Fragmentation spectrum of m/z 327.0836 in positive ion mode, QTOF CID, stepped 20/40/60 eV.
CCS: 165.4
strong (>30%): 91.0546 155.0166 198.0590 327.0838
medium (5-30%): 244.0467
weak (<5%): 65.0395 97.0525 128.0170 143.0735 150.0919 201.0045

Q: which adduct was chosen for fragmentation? [M+H]+. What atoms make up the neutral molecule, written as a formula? C14H18N2O3S2. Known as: N,N-dimethyl-3-({[(5-methyl-1,2-oxazol-3-yl)methyl]sulfanyl}methyl)benzene-1-sulfonamide. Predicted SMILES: Cc1cc(CSCc2cccc(S(=O)(=O)N(C)C)c2)no1.
